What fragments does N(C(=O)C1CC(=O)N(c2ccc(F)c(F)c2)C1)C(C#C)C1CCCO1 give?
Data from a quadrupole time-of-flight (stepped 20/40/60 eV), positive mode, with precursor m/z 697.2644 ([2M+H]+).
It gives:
71.049 3 C4H7O+
79.054 2 C6H7+
109.065 9 C7H9O+
126.091 4 C7H12NO+
138.055 2 C7H8NO2+
180.101 3 C10H14NO2+
190.087 3
349.136 100 C18H19F2N2O3+
Ion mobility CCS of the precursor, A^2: 257.1
